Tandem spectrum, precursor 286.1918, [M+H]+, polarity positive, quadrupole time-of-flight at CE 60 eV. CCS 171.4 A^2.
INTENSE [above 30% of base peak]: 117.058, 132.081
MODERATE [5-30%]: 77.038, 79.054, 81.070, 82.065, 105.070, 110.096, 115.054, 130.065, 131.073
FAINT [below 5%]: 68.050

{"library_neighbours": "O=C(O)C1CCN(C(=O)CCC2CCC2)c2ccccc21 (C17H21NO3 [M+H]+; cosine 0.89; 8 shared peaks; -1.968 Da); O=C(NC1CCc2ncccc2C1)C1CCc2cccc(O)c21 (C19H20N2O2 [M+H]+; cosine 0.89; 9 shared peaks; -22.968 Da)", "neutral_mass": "285.1841", "candidate_formulas": "C9H25ClFN7 (+0.4 ppm), C17H23N3O (+1.4 ppm), C15H28NO2P (-4.4 ppm), C11H25F2N3O3 (-6.6 ppm), C10H20FN9 (+6.9 ppm); 10 CHNOPSFCl formulas within 10 ppm", "formula": "C17H23N3O", "groups": "amide, tertiary amine, aniline nitrogen, benzene ring, piperidine", "smiles": "C1(NC(=O)C2CCNc3ccccc32)CN2CCC1CC2"}
